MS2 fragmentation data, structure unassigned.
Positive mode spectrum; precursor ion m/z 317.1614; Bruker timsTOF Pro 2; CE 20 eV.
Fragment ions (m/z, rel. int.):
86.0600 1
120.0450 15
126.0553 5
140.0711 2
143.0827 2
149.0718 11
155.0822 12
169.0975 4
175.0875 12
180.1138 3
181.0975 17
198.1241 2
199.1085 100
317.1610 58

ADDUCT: [M+H]+
PRECURSOR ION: C16H21N4O3+
FORMULA: C16H20N4O3
GROUPS: amide; lactam; pyridine
SMILES: CNC(=O)C1CC(=O)N(C2CN(C(=O)c3cnccc3C)C2)C1
